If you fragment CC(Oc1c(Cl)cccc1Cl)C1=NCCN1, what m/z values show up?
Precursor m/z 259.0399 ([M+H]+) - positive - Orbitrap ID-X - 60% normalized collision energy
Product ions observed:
97.0759 = 100 <C5H9N2+>
98.0837 = 47 <C5H10N2+>
70.0524 = 3 <C3H6N2+>
69.0571 = 3 <C4H7N+>
